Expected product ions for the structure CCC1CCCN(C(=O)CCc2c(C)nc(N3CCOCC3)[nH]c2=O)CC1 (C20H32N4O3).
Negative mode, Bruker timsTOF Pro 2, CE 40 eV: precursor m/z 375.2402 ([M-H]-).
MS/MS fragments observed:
# large (> 30 %)
218.093; 230.093; 248.104; 306.182; 331.213; 345.229; 357.229; 375.240
# medium (5–30 %)
162.067; 176.083; 179.046; 189.090; 204.078; 206.093; 207.100; 233.081
CCS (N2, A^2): 191.3
